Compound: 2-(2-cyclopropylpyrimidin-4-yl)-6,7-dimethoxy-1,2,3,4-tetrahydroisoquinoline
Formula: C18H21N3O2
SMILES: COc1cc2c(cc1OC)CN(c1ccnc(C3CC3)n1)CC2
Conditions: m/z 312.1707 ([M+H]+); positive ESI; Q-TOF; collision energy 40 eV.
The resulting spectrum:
119.061 (8), 133.064 (4), 136.087 (8), 146.073 (5), 148.088 (96), 162.068 (6), 254.129 (5), 267.136 (9), 268.144 (20), 282.124 (6), 296.140 (100), 312.171 (20)
CCS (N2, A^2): 180.5
